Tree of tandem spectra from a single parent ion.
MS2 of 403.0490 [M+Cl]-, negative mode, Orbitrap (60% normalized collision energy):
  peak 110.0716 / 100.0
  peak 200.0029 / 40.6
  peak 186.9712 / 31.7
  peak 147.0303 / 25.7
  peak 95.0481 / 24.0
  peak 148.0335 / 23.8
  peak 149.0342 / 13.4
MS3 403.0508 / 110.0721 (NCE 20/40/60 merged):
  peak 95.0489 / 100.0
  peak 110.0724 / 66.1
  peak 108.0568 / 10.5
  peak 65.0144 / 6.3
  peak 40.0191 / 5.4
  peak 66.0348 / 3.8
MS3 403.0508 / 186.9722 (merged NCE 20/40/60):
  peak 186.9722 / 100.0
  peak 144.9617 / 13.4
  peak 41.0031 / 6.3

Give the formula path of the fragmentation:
C16H18Cl3N4O2-, minus C11H10Cl3NO2 gives C5H8N3-
C16H18Cl3N4O2-, minus C8H13ClN4O gives C8H5Cl2O-
{"formula": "C16H18Cl2N4O2", "smiles": "Cc1cc(NC(=O)N2CCOC(c3ccc(Cl)c(Cl)c3)C2)n(C)n1", "name": "2-(3,4-dichlorophenyl)-N-(1,3-dimethyl-1H-pyrazol-5-yl)morpholine-4-carboxamide"}
